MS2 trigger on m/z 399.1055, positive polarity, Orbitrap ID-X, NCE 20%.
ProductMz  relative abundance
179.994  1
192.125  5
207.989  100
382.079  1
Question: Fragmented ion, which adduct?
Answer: [M+H]+
Question: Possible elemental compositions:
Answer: C10H20ClN8O5P (-0.1 ppm), C18H18N6OS2 (-0.3 ppm), C16H19ClN4O6 (-2.7 ppm), C15H16F6N4S (-4.4 ppm), C21H18O8 (-4.9 ppm); 107 CHNOPSFCl formulas within 5 ppm
Question: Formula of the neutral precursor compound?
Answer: C18H18N6OS2
Question: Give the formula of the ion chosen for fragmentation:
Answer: C18H19N6OS2+
Question: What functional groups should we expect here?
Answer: amide, nitrile, thioether, benzene ring, thiazole, pyrimidine
Question: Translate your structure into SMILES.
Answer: CCN(CC)c1ncc(C#N)c(NC(=O)CSc2nc3ccccc3s2)n1
